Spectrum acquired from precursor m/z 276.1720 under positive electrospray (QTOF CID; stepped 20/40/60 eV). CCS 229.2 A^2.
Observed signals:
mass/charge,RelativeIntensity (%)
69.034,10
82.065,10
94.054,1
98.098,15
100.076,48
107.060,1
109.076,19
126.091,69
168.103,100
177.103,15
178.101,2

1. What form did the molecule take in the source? [M+H]+
2. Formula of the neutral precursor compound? C15H21N3O2
3. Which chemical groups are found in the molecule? amide; lactam; pyridine
4. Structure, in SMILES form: CC(CC(=O)N(C)c1ccccn1)N1CCCCC1=O
5. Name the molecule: N-methyl-3-(2-oxopiperidin-1-yl)-N-(pyridin-2-yl)butanamide
